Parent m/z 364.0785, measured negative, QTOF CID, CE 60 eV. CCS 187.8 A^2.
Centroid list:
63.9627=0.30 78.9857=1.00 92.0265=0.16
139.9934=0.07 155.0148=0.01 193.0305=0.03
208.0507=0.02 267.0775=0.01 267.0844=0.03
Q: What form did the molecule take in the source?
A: [M-H]-
Q: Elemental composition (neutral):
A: C18H20ClNO3S
Q: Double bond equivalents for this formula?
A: 9
Q: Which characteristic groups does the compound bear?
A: amide; sulfone; benzene ring; aryl chloride
Q: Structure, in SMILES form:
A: CCc1ccc(Cl)c(CC)c1NC(=O)c1cccc(S(C)(=O)=O)c1
Q: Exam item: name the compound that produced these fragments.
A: N-(3-chloro-2,6-diethylphenyl)-3-methanesulfonylbenzamide
